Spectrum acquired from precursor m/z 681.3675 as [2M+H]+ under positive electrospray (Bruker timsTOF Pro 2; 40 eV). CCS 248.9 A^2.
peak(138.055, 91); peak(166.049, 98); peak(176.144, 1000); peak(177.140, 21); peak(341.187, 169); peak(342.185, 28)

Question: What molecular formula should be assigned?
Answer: C20H24N2O3
Question: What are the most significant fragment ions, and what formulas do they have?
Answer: 341.187 C20H25N2O3+; 176.144 C12H18N+; 166.049 C8H8NO3+; 138.055 C7H8NO2+
Question: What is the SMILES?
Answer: CC(NC(=O)c1ccoc1)C(=O)N1CC(C(C)(C)C)c2ccccc21
